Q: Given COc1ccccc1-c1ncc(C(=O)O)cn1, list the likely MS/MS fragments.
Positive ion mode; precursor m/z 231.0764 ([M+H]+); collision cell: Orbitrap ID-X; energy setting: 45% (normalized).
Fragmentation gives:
54.0337 (11)
119.0365 (4)
162.0424 (5)
188.0579 (25)
216.0529 (100)
231.0764 (5)
